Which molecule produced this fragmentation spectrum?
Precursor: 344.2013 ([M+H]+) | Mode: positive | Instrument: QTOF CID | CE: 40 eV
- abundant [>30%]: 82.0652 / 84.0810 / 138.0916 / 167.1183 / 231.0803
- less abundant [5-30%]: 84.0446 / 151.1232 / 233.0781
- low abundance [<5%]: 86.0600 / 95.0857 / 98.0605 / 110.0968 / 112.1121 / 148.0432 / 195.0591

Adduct [M+H]+ -> M = 344.2013 - 1.0073 = 343.1940 Da
34 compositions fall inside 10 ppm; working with C16H29N3O3S (+3.1 ppm; RDBE 4).
Which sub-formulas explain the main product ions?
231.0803 C9H15N2O3S+, loss of C7H15N
167.1183 C9H15N2O+, loss of C7H15NO2S
151.1232 C9H15N2+, loss of C7H15NO3S
138.0916 C8H12NO+, loss of C8H18N2O2S
84.0810 C5H10N+, loss of C11H20N2O3S; tetrahydropyridinium (piperidine type)
84.0446 C4H6NO+, loss of C12H24N2O2S
82.0652 C5H8N+, loss of C11H22N2O3S
Everything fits CC1CC(C)CN(S(=O)(=O)N2CCCC(N3CCCC3=O)C2)C1, a C16H29N3O3S molecule.
The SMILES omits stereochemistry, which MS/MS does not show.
